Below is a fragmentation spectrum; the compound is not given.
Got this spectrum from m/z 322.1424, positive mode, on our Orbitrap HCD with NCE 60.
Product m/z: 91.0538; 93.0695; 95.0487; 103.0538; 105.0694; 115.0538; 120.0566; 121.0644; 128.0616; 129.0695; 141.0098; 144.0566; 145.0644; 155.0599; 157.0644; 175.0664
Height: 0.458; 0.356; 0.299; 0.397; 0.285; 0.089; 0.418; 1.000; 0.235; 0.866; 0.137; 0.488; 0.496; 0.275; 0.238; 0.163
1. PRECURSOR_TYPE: [M+H]+
2. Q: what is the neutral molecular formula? C20H19NO3
3. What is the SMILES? O=C(COc1ccc2ccccc2c1)NCCc1cccc(O)c1
